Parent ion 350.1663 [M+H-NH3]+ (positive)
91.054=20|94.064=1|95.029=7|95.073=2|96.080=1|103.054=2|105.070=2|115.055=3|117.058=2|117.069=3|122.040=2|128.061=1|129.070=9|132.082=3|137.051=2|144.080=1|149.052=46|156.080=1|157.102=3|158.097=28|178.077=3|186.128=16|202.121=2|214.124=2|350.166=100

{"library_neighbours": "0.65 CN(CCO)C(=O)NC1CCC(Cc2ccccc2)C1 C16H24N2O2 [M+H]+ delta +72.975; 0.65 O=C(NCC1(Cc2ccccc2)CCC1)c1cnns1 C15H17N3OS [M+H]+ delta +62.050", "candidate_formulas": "C21H23FN4O (0.0 ppm), C11H24F2N10S (-5.0 ppm), C17H31FO5S (-5.6 ppm), C17H29ClF2N2O2 (-8.2 ppm); 54 CHNOPSFCl formulas within 10 ppm", "formula": "C21H23FN4O", "precursor_ion": "C21H21FN3O+", "fragments": "158.097 C11H12N+; 149.052 C8H6FN2+; 91.054 C7H7+", "smiles": "NCC1(c2ccccc2)CCN(Cc2nc(-c3ccc(F)cc3)no2)CC1", "name": "1-(1-{[3-(4-fluorophenyl)-1,2,4-oxadiazol-5-yl]methyl}-4-phenylpiperidin-4-yl)methanamine", "instrument": "Bruker timsTOF Pro 2", "collision_energy": "20/40/60 eV combined", "ccs": "187.4"}
